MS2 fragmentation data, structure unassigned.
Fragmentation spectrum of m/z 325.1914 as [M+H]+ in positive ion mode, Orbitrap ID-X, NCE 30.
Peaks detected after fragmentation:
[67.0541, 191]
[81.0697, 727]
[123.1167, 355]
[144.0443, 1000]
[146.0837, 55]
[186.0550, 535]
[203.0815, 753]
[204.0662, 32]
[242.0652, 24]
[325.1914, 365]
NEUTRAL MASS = 324.1838
PRECURSOR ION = C20H25N2O2+
FRAGMENTS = 203.0815 C11H11N2O2+, 144.0443 C9H6NO+, 81.0697 C6H9+
FORMULA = C20H24N2O2
RDBE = 10
GROUPS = amide; benzene ring
SMILES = Cc1onc(-c2ccccc2)c1C(=O)NC(C)C1CC2CCC1C2
